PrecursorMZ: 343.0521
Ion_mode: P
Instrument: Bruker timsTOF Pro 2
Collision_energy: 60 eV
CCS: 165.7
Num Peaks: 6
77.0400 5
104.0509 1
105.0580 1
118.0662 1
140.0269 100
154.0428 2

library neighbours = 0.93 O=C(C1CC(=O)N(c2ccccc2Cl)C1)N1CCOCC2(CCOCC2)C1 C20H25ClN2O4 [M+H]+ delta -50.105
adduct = [M+H]+
neutral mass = 342.0441
formula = C14H15ClN2O4S
fragments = 140.0269 C7H7ClN+, 77.0400 C6H5+
rdbe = 8
smiles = CCN(c1ccccc1Cl)S(=O)(=O)c1cc(C(=O)O)n(C)c1
